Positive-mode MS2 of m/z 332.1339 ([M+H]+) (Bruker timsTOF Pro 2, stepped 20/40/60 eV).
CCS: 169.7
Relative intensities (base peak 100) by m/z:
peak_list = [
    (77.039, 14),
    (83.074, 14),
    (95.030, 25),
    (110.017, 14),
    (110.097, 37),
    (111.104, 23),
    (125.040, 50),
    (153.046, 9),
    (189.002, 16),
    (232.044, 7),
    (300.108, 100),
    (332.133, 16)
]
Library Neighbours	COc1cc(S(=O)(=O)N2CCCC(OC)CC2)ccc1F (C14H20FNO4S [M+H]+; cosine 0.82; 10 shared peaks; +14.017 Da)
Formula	C15H22FNO4S
Rdbe	5
Smiles	COCC1CCCCN(S(=O)(=O)c2ccc(F)c(OC)c2)C1
